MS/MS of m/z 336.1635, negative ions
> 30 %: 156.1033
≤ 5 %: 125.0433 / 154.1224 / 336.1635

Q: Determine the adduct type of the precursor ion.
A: [M-H]-
Q: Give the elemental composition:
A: C18H27NO3S
Q: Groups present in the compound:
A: carboxylic acid; amide; piperidine; thiophene
Q: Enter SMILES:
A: Cc1cc(CCCC(=O)N2CCCC(CCC(=O)O)C2)c(C)s1
Q: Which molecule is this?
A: 3-{1-[4-(2,5-dimethylthiophen-3-yl)butanoyl]piperidin-3-yl}propanoic acid
Q: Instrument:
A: Bruker timsTOF Pro 2
Q: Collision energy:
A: 40 eV
Q: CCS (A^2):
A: 184.6
